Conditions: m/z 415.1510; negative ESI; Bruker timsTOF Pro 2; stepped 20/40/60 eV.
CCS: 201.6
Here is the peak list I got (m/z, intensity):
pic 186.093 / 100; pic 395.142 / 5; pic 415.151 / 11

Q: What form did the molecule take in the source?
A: [M-H]-
Q: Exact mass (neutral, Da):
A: 416.1570
Q: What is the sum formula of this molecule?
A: C22H25FN2O3S
Q: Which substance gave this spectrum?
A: 2-[1-(2-fluorophenyl)cyclopentanecarbonyl]-N-methyl-1,2,3,4-tetrahydroisoquinoline-5-sulfonamide
Q: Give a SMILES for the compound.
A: CNS(=O)(=O)c1cccc2c1CCN(C(=O)C1(c3ccccc3F)CCCC1)C2
